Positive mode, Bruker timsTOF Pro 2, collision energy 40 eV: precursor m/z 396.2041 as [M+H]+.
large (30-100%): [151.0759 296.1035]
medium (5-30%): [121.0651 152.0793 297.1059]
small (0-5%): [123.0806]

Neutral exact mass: 395.1957
Which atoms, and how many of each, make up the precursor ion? C21H26N5O3+
Give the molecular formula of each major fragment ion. 296.1035 C16H14N3O3+, 151.0759 C9H11O2+, 123.0806 C8H11O+, 121.0651 C8H9O+
Annotate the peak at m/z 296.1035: C16H14N3O3+
Which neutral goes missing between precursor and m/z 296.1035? C5H12N2
Key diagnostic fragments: 121.0651 = methoxybenzyl
Formula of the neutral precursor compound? C21H25N5O3
What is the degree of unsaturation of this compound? 12
List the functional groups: amide; methoxy; secondary amine; benzene ring; pyridine; pyrrolidine; pyrazole
Candidate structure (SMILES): COc1ccc(Cn2ncc3cc(C(=O)N(C)C4CCNC4)cnc32)c(OC)c1
Name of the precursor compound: 1-[(2,4-dimethoxyphenyl)methyl]-N-methyl-N-(pyrrolidin-3-yl)-1H-pyrazolo[3,4-b]pyridine-5-carboxamide
